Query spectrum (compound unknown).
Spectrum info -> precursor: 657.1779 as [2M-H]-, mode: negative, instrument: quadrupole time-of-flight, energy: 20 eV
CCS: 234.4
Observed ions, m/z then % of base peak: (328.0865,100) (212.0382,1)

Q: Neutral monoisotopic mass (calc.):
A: 329.0933
Q: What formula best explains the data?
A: C14H19NO6S
Q: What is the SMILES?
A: OC(=O)C1COC(C)(C)CN1S(=O)(=O)c1ccccc1OC
